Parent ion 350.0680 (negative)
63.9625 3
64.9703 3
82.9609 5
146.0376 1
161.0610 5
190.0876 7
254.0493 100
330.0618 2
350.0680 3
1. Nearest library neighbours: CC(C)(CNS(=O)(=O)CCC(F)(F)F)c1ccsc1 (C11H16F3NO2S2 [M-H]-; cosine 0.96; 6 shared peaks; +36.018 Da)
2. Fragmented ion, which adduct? [M-H]-
3. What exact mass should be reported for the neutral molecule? 351.0752
4. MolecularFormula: C14H16F3NO4S
5. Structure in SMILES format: COC(CNS(=O)(=O)CCC(F)(F)F)c1cc2ccccc2o1
6. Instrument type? Orbitrap ID-X
7. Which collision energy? NCE 20%
